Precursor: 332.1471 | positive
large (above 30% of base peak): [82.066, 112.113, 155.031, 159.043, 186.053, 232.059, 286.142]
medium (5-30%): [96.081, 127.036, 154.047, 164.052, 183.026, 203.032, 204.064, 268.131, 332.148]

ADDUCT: [M+H]+
FORMULA: C16H20F3NO3
SMILES: CCC1(O)CCN(C(C(=O)O)c2ccccc2C(F)(F)F)CC1
INSTRUMENT: Bruker timsTOF Pro 2
COLLISION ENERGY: 40 eV
CCS: 168.2
